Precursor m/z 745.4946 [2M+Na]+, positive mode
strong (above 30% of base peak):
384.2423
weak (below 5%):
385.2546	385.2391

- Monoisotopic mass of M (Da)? 361.2529
- Provide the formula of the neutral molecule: C21H32FN3O
- Can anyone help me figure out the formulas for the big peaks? 384.2423 C21H32FN3NaO+
- How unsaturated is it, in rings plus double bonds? 7
- Which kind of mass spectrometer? Bruker timsTOF Pro 2
- Collision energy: 40 eV
- Collision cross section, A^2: 287.6
